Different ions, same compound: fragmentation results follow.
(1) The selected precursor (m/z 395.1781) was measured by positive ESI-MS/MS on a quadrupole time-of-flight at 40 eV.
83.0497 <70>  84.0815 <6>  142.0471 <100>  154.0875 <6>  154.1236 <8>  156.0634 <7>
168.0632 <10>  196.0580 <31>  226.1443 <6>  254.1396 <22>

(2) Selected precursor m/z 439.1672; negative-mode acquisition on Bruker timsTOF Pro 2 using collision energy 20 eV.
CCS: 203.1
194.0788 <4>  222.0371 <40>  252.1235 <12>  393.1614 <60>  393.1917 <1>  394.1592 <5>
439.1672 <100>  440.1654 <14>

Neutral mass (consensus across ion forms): 394.1708 from 395.1781 as [M+H]+, 394.1690 from 439.1672 as [M+HCOO]-
Formula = C20H24F2N2O4
Fragments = from the [M+HCOO]- precursor, 393.1614 C20H23F2N2O4-; 252.1235 C13H18NO4-; 222.0371 C11H6F2NO2-
Smiles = CCC1CN(C(=O)C2CC(=O)N(c3cc(F)cc(F)c3)C2)CC2(CCOC2)O1
Name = 1-(3,5-difluorophenyl)-4-{7-ethyl-2,6-dioxa-9-azaspiro[4.5]decane-9-carbonyl}pyrrolidin-2-one
